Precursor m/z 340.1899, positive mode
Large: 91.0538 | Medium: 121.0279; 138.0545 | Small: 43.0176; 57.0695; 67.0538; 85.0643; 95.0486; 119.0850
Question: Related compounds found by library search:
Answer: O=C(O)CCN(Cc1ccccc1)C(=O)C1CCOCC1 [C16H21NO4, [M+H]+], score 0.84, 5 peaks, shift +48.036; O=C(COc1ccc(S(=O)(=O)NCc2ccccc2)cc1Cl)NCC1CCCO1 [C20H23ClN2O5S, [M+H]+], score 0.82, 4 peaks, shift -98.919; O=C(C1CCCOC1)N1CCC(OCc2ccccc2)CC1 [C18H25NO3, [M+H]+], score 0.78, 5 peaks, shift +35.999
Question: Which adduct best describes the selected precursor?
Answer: [M+H]+
Question: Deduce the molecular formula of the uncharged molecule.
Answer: C21H25NO3
Question: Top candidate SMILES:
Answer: CCC(NC(=O)c1ccc(OCC2CCCO2)cc1)c1ccccc1
Question: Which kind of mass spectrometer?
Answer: Orbitrap ID-X
Question: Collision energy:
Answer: 60% (normalized)
